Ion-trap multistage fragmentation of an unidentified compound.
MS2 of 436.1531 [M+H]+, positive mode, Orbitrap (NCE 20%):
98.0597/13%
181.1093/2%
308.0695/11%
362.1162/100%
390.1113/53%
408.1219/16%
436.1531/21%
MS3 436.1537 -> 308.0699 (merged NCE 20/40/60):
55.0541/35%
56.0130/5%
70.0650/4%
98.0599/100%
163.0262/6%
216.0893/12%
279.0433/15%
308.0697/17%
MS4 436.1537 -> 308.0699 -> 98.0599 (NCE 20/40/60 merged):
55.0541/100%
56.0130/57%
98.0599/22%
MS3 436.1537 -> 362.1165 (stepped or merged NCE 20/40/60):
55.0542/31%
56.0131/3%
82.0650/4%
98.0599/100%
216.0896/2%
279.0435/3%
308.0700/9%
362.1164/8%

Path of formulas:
C20H26N3O6S+ -(C7H12O2)-> C13H14N3O4S+ -(C8H6N2O3S)-> C5H8NO+
C20H26N3O6S+ -(C3H6O2)-> C17H20N3O4S+
Q: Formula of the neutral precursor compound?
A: C20H25N3O6S
Q: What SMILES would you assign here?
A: C1CCCN1C(=O)c1noc2ccc(S(=O)(=O)N3CCC(C(=O)OCC)CC3)cc12
Q: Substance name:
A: ETHYL 1-{[3-(PYRROLIDINE-1-CARBONYL)-1,2-BENZOXAZOL-5-YL]SULFONYL}PIPERIDINE-4-CARBOXYLATE
